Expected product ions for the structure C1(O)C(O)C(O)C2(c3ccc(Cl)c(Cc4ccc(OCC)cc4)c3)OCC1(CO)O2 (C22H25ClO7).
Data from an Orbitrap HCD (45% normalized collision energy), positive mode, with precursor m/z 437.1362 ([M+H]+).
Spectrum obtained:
# less abundant [5-30%]
61.0282, 268.1039, 269.1107
# abundant [30-100%]
107.0490, 135.0802, 207.0210, 273.0687
